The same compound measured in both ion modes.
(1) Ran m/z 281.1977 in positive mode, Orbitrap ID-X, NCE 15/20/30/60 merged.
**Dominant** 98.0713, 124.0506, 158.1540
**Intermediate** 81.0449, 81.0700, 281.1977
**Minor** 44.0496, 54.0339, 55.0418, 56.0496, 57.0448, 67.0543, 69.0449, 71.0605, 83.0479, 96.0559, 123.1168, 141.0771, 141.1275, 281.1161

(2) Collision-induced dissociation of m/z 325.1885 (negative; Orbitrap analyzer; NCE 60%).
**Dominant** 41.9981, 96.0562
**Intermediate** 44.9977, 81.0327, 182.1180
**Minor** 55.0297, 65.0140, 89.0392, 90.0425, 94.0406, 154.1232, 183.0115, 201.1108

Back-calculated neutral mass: 280.1904 from 281.1977 as [M+H]+; 280.1903 from 325.1885 as [M+HCOO]-.
1. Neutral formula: C14H24N4O2
2. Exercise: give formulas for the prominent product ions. from the [M+HCOO]- precursor, 182.1180 C10H16NO2-; 96.0562 C4H6N3-; 81.0327 C3H3N3-; 41.9981 CNO-
3. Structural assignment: Cn1nccc1NC(=O)NC(C)(CO)C1CCCCC1
4. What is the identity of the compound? 1-(2-cyclohexyl-1-hydroxypropan-2-yl)-3-(1-methyl-1H-pyrazol-5-yl)urea
